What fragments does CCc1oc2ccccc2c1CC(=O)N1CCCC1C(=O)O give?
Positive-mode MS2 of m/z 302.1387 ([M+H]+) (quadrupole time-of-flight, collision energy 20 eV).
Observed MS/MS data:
{70.0653, 32} = C4H8N+, {116.0709, 95} = C5H10NO2+, {159.0811, 73} = C11H11O+, {256.1338, 29} = C16H18NO2+, {302.1396, 100} = C17H20NO4+.
Ion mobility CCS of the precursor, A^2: 167.1
